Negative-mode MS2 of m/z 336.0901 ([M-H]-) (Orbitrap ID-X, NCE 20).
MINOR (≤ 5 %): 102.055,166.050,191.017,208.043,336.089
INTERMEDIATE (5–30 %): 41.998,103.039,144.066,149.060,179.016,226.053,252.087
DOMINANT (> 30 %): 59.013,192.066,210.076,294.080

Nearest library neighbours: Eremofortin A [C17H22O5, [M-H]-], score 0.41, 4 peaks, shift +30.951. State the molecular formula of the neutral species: C16H19NO5S. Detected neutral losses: C2H2O (ketene) to 294.080. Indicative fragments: 59.013 = acetate or sugar cross-ring ion; 41.998 = cyanate. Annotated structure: CC(=O)OC(C)(C)C(=O)NCC(O)(c1ccco1)c1cccs1. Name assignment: 1-((2-(furan-2-yl)-2-hydroxy-2-(thiophen-2-yl)ethyl)amino)-2-methyl-1-oxopropan-2-yl acetate.
